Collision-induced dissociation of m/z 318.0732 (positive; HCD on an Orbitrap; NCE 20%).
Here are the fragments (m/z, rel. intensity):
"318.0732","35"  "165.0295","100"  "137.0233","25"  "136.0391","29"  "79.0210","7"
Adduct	[M+H]+
Candidate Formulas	C14H11N3O6 (+3.6 ppm), C12H13F2N3O3S (+4.3 ppm), C10H15F4N3S2 (+5.0 ppm); 34 CHNOPSFCl formulas within 5 ppm
Formula	C14H11N3O6
Precursor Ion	C14H12N3O6+
Fragments	165.0295 C7H5N2O3+, 137.0233 C7H5O3+, 136.0391 C7H6NO2+
Smiles	O=C(NN=Cc1ccc(O)c([N+](=O)[O-])c1)c1cc(O)cc(O)c1
Name	Neuraminidase-IN-1
